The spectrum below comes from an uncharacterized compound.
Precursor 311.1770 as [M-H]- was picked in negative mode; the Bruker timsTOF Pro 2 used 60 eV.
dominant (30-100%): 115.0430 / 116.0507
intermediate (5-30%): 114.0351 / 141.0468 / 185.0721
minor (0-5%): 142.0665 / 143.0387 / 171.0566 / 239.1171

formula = C19H24N2O2
smiles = CCOC1CC(NC(=O)c2ccc3cc[nH]c3c2)C12CCCC2
